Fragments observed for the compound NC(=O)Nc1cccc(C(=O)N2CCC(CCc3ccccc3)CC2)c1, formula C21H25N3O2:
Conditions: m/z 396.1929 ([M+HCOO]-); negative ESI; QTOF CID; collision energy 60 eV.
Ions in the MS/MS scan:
+++ (>30%): 120.0463 135.0562 147.0562 159.0562 203.1181 307.1809 332.1779
++ (5-30%): 92.0505
Collision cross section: 202.6
